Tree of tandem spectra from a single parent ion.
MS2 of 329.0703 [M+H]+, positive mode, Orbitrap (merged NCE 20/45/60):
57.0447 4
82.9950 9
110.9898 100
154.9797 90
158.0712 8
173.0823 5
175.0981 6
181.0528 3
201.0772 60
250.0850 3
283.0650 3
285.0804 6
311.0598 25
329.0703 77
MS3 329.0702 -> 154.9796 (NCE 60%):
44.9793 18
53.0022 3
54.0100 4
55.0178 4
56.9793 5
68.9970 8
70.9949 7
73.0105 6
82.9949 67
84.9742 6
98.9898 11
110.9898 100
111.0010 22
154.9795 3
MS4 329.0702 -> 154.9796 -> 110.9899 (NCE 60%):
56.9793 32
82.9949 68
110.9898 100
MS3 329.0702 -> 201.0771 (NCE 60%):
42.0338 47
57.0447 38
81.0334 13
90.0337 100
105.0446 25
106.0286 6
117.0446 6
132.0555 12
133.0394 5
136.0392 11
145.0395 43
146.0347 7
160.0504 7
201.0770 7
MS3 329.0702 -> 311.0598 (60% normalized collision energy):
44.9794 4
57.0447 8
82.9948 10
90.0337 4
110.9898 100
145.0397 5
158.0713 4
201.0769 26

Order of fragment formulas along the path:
C15H13N4O3S+ -(C9H10N4)-> C6H3O3S+ -(CO2)-> C5H3OS+
C15H13N4O3S+ -(C5H4O2S)-> C10H9N4O+
C15H13N4O3S+ -(H2O)-> C15H11N4O2S+
Elemental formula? C15H12N4O3S
Top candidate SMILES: Cc1nc(-c2cccc(NC(=O)c3ccc(C(=O)O)s3)c2)n[nH]1
Library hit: 5-{[3-(5-methyl-1H-1,2,4-triazol-3-yl)phenyl]carbamoyl}thiophene-2-carboxylic acid
